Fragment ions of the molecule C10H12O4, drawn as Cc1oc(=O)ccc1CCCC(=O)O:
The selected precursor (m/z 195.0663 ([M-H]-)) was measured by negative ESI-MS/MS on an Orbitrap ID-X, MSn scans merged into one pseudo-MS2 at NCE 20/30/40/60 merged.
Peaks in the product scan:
    41.003,21 (C2HO-)
    59.014,4 (C2H3O2-)
    80.027,2 (C5H4O-)
    81.034,2 (C5H5O-)
    107.050,7 (C7H7O-)
    107.087,6 (C8H11-)
    109.066,20 (C7H9O-)
    122.037,3 (C7H6O2-)
    123.045,4 (C7H7O2-)
    133.066,2 (C9H9O-)
    135.045,8 (C8H7O2-)
    149.061,2 (C9H9O2-)
    151.076,100 (C9H11O2-)
    153.056,3 (C8H9O3-)
    177.055,2 (C10H9O3-)
    195.066,4 (C10H11O4-)
